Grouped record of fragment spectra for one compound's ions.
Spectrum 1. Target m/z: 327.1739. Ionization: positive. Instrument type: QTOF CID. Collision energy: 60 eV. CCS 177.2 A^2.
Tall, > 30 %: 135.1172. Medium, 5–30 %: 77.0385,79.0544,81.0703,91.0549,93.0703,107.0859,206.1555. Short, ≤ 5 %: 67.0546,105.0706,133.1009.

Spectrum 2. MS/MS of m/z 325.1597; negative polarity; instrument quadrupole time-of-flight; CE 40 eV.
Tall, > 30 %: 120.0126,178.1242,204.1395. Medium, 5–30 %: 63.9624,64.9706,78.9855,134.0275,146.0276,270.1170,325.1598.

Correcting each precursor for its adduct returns 326.1666 from 327.1739 as [M+H]+, 326.1670 from 325.1597 as [M-H]-.
Molecular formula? C16H26N2O3S
Q: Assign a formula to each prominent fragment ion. from the [M-H]- precursor, 204.1395 C13H18NO-; 178.1242 C11H16NO-; 120.0126 C3H6NO2S-; 64.9706 HO2S-; 63.9624 O2S-
Elucidated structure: O=C(NCCS(=O)(=O)NC1CC1)C12CC3CC(CC(C3)C1)C2
